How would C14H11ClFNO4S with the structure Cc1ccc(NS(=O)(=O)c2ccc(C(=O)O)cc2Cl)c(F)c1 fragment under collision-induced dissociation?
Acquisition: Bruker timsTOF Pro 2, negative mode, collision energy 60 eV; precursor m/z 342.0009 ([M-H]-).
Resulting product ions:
mz:
89.027 90.035 103.043 104.051 111.001 123.049 124.057 178.066 197.064
Height:
0.03 0.03 0.20 0.19 0.03 0.04 1.00 0.07 0.03
annotation:
[C6H3N-] [C6H4N-] [C7H5N-] [C7H6N-] [C6H4Cl-] [C7H6FN-] [C7H7FN-] - -
